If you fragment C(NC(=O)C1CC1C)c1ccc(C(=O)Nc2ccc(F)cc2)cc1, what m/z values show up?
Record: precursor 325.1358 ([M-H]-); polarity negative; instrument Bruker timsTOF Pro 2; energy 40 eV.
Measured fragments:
+++, >30%: [98.0613 [C5H8NO-], 136.0208 [C7H3FNO-], 188.1079 [C12H14NO-], 243.0949 [C14H12FN2O-]]
++, 5-30%: [116.0144 [C7H2NO-], 214.0660, 227.0745, 325.1369 [C19H18FN2O2-]]
+, <5%: [110.0410 [C6H5FN-], 186.0920 [C12H12NO-], 226.0680 [C14H9FNO-], 241.0807 [C14H10FN2O-], 269.0703]
Collision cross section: 192.1
